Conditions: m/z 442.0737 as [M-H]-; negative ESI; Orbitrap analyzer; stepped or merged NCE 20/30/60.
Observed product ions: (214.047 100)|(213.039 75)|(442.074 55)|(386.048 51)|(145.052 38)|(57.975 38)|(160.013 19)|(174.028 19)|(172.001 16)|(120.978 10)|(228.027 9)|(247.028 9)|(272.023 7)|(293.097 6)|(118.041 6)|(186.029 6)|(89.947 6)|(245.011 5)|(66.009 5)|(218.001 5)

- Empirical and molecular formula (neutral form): C16H16F3N7OS2
- Structural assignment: CCC(=O)N(c1nnc(Sc2nn3c(C(F)(F)F)nnc3c(C)c2C)s1)C1CC1
